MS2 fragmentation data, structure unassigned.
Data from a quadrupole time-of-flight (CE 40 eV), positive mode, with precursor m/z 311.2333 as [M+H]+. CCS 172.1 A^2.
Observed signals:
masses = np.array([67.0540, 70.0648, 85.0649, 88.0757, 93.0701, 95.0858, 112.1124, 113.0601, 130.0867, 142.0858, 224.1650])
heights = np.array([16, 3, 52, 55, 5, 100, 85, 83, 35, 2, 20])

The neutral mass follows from [M+H]+ as 311.2333 - 1.0073 = 310.2260 Da.
Searched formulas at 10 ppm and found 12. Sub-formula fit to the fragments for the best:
C17H30N2O3 +1.2 ppm, 95%
C11H31N6O2P +4.6 ppm, 55%
C10H27FN8O2 +6.2 ppm, 54%
C13H26N8O +9.9 ppm, 65%
Preferred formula C17H30N2O3 -- +1.2 ppm, RDBE 4, strongest fragment support.
The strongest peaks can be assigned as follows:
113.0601 C6H9O2+, loss of C11H22N2O
112.1124 C7H14N+, loss of C10H17NO3
95.0858 C7H11+, loss of C10H20N2O3
88.0757 C4H10NO+, loss of C13H21NO2
85.0649 C5H9O+, loss of C12H22N2O2
Matched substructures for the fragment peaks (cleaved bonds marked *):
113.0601 *C(=O)C1CCCOC1
112.1124 *NCC1(*)CCCCC1
95.0858 *CC1(*)CCCCC1
88.0757 *N1CCOCC1
The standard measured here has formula C17H30N2O3 and structure O=C(NCC1(N2CCOCC2)CCCCC1)C1CCCOC1.
